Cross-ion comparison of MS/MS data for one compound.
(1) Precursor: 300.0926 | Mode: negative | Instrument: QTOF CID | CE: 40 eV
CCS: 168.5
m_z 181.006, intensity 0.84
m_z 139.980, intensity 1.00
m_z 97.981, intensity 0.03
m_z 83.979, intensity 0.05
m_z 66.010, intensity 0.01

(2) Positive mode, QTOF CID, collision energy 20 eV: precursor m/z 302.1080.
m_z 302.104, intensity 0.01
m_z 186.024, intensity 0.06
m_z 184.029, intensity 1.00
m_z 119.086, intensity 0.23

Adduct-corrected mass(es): 301.0999 from 300.0926 as [M-H]-; 301.1007 from 302.1080 as [M+H]+.
Q: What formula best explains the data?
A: C14H15N5OS
Q: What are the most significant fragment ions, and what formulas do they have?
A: from the [M-H]- precursor, 181.006 C5H3N5OS-
Q: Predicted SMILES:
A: Cc1cccc(C(C)Sc2nnc3nc(O)c(C)nn23)c1
